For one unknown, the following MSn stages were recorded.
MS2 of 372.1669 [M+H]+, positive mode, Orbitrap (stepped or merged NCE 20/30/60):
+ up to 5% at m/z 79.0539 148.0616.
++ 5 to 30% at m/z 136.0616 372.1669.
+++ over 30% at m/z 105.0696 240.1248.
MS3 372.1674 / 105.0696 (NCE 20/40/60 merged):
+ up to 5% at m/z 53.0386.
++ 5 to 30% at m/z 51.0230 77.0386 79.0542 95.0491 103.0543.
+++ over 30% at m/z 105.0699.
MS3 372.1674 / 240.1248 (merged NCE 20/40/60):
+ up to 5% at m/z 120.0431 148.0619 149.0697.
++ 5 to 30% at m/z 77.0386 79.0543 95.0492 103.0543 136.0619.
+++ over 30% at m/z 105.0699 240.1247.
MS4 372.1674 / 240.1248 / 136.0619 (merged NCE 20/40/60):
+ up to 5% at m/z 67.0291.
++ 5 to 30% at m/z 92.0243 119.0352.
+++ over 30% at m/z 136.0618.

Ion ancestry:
C18H22N5O4+, minus C10H13N5O4 gives C8H9+
C18H22N5O4+, minus C5H8O4 gives C13H14N5+, minus C8H8 gives C5H6N5+
Question: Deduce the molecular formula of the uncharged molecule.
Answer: C18H21N5O4
Question: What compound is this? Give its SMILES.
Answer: OCC1OC(n2cnc3c(NCCc4ccccc4)ncnc32)C(O)C1O
